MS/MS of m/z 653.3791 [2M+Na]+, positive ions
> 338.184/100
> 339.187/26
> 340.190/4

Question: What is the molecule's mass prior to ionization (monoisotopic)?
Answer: 315.1947
Question: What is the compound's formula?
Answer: C18H25N3O2
Question: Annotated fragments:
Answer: 338.184 C18H25N3NaO2+
Question: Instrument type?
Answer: Bruker timsTOF Pro 2
Question: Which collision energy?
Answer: stepped 20/40/60 eV
Question: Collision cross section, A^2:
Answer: 253.0
